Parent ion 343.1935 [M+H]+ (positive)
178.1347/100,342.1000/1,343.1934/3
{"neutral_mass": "342.1856", "candidate_formulas": "C19H23FN4O (+1.9 ppm), C16H33ClFO2P (-8.3 ppm), C10H27ClN8O3 (-9.5 ppm); 42 CHNOPSFCl formulas within 10 ppm", "formula": "C19H23FN4O", "precursor_ion": "C19H24FN4O+", "groups": "tertiary amine, urea, benzene ring, pyridine, piperazine, aryl fluoride", "smiles": "O=C(NCCc1ccccc1F)N1CCN(Cc2ccccn2)CC1", "name": "N-[2-(2-fluorophenyl)ethyl]-4-[(pyridin-2-yl)methyl]piperazine-1-carboxamide", "instrument": "Bruker timsTOF Pro 2", "collision_energy": "20 eV", "ccs": "173.4"}
